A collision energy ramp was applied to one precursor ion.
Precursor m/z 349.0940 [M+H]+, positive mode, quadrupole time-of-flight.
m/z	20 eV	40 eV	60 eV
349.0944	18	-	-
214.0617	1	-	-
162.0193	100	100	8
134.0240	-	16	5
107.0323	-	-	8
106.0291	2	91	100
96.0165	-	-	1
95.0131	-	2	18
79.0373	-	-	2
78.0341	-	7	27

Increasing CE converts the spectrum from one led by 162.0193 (C8H4NO3+) to one led by 106.0291 (C6H4NO+).
{"fragments": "162.0193 C8H4NO3+; 134.0240 C7H4NO2+; 106.0291 C6H4NO+; 78.0341 C5H4N+", "formula": "C18H12N4O4", "smiles": "O=C(Nc1ccc(Oc2ncccn2)cc1)c1ncoc1-c1ccco1"}
